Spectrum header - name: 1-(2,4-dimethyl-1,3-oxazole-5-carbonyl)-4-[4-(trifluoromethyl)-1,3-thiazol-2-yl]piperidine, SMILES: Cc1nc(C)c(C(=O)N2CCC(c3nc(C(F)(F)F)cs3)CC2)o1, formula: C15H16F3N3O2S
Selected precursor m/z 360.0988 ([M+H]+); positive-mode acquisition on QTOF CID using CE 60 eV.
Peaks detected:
Abundant: [68.050 [C4H6N+] / 80.050 [C5H6N+] / 82.066 [C5H8N+] / 84.045 [C4H6NO+] / 94.066 / 96.045 [C5H6NO+] / 120.081 / 165.994 [C5H3F3NS+] / 186.018 [C8H6F2NS+] / 192.009 [C7H5F3NS+] / 200.035 / 205.017 / 206.025 [C8H7F3NS+] / 220.041 [C9H9F3NS+]]
Less abundant: [191.002 / 204.009 [C8H5F3NS+]]
Collision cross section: 172.6
